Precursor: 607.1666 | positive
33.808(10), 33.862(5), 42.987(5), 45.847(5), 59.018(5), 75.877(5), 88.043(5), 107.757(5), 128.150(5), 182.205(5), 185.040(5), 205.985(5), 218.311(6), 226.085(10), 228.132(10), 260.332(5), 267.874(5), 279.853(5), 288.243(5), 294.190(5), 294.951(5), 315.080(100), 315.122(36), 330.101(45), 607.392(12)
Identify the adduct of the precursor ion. [2M+Na]+. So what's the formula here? C14H16N2O3S. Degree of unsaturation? 8. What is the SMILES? C=C(C)CSc1nnc(-c2ccc(OC)c(OC)c2)o1. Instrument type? Bruker timsTOF Pro 2. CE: stepped 20/40/60 eV. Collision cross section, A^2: 297.1.
